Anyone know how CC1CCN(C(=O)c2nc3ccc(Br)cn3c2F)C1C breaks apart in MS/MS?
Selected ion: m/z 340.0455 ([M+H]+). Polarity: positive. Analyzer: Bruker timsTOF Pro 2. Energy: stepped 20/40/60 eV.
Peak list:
134.028 6 C7H3FN2+
155.945 2
160.941 4
167.945 3
185.936 4
212.946 39 C7H3BrFN2+
240.942 100 C8H3BrFN2O+
257.968 14 C8H6BrFN3O+
258.955 7
269.968 18 C9H6BrFN3O+
340.046 62 C14H16BrFN3O+
Ion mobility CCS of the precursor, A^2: 165.2
